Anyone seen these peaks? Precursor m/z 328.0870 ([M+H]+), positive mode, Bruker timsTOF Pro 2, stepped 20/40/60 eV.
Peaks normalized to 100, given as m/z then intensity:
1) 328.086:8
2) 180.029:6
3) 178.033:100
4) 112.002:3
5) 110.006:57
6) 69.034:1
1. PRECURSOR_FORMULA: C15H14N5O2S+
2. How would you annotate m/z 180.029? C9H2N5+
3. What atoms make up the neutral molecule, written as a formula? C15H13N5O2S
4. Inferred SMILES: Cc1oc(-c2ccsc2)nc1Cn1cnc2c(cnn2C)c1=O
